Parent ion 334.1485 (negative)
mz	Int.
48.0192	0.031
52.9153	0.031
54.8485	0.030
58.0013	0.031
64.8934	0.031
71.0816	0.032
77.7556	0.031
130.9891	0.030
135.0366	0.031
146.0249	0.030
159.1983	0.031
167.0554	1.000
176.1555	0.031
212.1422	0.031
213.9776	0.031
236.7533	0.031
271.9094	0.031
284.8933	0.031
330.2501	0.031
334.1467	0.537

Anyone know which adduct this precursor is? [M-H]-. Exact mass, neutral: 335.1569. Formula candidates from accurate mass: C13H26ClN5OS (+3.3 ppm), C13H20F3N5O2 (-3.4 ppm), C14H25NO8 (-6.7 ppm), C16H24F3NOS (+8.1 ppm); 37 CHNOPSFCl formulas within 10 ppm. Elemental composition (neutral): C13H20F3N5O2. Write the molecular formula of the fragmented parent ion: C13H19F3N5O2-. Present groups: methoxy; urea; piperidine; trifluoromethyl. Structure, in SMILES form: COCc1nnc(CNC(=O)N2CCCC(C(F)(F)F)C2C)[nH]1. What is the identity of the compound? N-{[5-(methoxymethyl)-4H-1,2,4-triazol-3-yl]methyl}-2-methyl-3-(trifluoromethyl)piperidine-1-carboxamide. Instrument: Bruker timsTOF Pro 2. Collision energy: stepped 20/40/60 eV. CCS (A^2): 198.9.
